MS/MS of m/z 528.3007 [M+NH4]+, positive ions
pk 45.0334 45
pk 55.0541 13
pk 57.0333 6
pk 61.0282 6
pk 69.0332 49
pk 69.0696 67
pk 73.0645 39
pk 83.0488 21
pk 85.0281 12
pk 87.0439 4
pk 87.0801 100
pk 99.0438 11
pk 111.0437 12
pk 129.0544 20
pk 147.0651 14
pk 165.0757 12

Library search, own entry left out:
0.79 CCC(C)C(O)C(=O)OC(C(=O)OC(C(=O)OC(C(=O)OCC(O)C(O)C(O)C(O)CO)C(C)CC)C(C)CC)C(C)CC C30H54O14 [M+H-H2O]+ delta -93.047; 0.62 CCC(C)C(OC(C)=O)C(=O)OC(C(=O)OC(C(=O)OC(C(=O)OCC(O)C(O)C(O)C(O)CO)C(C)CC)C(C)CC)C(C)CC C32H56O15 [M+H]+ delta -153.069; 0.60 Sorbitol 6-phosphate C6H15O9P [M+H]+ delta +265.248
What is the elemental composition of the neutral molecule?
C23H42O12
Fragment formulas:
87.0801 C5H11O+, 73.0645 C4H9O+, 69.0696 C5H9+, 69.0332 C4H5O+, 45.0334 C2H5O+
Going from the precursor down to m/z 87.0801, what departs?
C18H35NO11
Ring/double-bond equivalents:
3
Class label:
Depsipeptides
SMILES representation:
CCC(C)C(O)C(=O)OC(C(=O)OC(C(=O)OCC(O)C(O)C(O)C(O)CO)C(C)CC)C(C)C
Which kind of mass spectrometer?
Orbitrap ID-X
Energy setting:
NCE 60
